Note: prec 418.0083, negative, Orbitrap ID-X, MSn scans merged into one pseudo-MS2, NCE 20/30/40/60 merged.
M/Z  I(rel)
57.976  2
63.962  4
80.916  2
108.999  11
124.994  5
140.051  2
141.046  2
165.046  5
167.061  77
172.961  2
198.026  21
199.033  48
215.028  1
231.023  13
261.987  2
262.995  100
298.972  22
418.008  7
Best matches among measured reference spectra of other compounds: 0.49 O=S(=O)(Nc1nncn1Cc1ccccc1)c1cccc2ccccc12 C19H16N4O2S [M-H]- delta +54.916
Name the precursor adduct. [M-H]-
Formula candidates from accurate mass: C11H11F2NO14 (+1.9 ppm), C18H17Cl2F2NS2 (+2.0 ppm), C18H14ClN3O3S2 (-2.2 ppm), C17H13Cl2F2NO5 (+4.0 ppm), C21H7F2N3O3S (-4.9 ppm); 136 CHNOPSFCl formulas within 5 ppm
Elemental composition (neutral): C18H14ClN3O3S2
Annotate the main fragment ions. 298.972 C11H8ClN2O2S2-; 262.995 C11H7N2O2S2-; 108.999 C5H3NS-
Unsaturation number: 13
Propose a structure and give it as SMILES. c1ccc(Cl)c(Sc2ccncc2S(=O)(=O)NC(=O)Nc2ccccc2)c1
Molecule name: 3-{[(anilinocarbonyl)amino]sulfonyl}-4-[(2-chlorophenyl)sulfanyl]pyridine
